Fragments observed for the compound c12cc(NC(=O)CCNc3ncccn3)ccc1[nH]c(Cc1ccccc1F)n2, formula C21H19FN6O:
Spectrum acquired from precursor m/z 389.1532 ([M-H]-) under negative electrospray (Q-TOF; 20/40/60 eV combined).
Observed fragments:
	94.041|4
	131.049|5
	219.081|17
	220.088|81
	240.094|9
	274.099|5
	369.146|30
	389.152|100
